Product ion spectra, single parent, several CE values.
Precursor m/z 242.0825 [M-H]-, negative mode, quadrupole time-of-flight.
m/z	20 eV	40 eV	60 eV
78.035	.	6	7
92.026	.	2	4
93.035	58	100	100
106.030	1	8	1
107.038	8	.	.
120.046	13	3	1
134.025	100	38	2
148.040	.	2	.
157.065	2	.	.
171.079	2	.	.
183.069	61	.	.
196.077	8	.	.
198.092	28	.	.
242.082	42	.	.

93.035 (C6H5O-) becomes the base peak at high energy, while 134.025 (C7H4NO2-) holds that role at low energy.
Fragment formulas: 198.092 C13H12NO-, 183.069 C12H9NO-, 134.025 C7H4NO2-, 120.046 C7H6NO-, 93.035 C6H5O-
Formula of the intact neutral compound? C14H13NO3
SMILES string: CN(C(=O)Oc1ccccc1)c1ccc(O)cc1
